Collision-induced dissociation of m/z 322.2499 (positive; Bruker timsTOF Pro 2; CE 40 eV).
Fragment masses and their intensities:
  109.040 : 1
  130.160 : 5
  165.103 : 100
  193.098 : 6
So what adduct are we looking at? [M+H]+. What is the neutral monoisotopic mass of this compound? 321.2416. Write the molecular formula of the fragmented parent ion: C18H32N3O2+. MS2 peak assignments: 193.098 C10H13N2O2+, 165.103 C9H13N2O+, 130.160 C8H20N+. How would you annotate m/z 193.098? C10H13N2O2+. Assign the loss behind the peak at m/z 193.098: C8H19N. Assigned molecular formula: C18H31N3O2. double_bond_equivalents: 5. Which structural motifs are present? amide. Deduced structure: CC(C)CN(CC(C)C)C(=O)Cn1nc(C(C)(C)C)ccc1=O. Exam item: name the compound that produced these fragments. 2-(3-tert-butyl-6-oxo-1,6-dihydropyridazin-1-yl)-N,N-bis(2-methylpropyl)acetamide.
